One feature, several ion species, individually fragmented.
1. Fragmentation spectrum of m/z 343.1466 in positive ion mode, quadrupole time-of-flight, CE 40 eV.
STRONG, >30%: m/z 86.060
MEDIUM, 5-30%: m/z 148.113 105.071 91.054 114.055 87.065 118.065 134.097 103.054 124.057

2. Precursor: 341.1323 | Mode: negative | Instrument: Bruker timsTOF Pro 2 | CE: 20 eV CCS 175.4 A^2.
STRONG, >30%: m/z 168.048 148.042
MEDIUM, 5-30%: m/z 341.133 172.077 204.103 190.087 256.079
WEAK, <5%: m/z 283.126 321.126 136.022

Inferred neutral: 342.1393 from 343.1466 as [M+H]+, 342.1396 from 341.1323 as [M-H]-
Molecular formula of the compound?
C16H20F2N2O4
Peak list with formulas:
from the [M+H]+ precursor, 148.113 C10H14N+, 118.065 C8H8N+, 114.055 C5H8NO2+, 91.054 C7H7+, 86.060 C4H8NO+
SMILES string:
CCN1C(=O)COC(C(=O)NCC(F)(F)CO)C1c1ccccc1
